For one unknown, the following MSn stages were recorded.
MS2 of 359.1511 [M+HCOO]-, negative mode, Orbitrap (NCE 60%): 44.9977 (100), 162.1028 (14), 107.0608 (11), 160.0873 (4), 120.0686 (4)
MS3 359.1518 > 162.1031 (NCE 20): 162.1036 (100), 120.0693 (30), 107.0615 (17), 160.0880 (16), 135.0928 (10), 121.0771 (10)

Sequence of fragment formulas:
C18H20FN4O3- -(C9H8FNO3)-> C9H12N3-
formula	C17H19FN4O
smiles	O=C(NCc1ccc(F)cc1)N1CCn2nc(C3CC3)cc2C1
